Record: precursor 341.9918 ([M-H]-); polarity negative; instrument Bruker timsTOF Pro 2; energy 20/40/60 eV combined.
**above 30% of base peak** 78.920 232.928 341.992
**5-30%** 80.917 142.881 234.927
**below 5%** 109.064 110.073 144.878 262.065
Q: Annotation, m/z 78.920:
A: Br-
Q: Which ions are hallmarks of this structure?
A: 78.920 = bromide
Q: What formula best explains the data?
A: C12H14BrN3O2S
Q: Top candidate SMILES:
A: Cc1ccc(Br)c(S(=O)(=O)Nc2[nH]nc(C)c2C)c1
Q: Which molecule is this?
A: 2-bromo-N-(3,4-dimethyl-1H-pyrazol-5-yl)-5-methylbenzene-1-sulfonamide
